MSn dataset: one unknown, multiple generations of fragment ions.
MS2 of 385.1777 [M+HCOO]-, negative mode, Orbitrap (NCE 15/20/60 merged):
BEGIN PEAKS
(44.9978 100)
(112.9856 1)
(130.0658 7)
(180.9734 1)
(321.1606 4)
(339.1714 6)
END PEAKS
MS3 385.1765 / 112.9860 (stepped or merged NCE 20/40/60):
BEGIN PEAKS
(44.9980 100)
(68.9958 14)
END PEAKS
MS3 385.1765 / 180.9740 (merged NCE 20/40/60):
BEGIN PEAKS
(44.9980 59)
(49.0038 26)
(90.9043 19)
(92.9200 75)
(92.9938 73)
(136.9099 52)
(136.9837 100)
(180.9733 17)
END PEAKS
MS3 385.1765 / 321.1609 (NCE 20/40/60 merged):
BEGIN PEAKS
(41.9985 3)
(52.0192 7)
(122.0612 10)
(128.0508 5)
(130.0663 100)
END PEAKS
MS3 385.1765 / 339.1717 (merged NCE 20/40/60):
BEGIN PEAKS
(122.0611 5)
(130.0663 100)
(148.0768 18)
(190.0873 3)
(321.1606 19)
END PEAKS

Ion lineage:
C21H25N2O5-, minus CH4O3 gives C20H21N2O2-
C21H25N2O5-, minus CH2O2 gives C20H23N2O3-
1. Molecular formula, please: C20H24N2O3
2. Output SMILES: CC(C)Oc1ccccc1CNC(=O)NC1c2ccccc2CC1O
